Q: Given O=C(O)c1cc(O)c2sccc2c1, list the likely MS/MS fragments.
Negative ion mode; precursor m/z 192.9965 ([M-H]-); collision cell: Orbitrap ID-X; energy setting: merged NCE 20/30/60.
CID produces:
80.9799 5
89.0391 4
120.0033 15 C7H4S-
121.0112 8 C7H5S-
149.0061 100 C8H5OS-
192.9962 32 C9H5O3S-
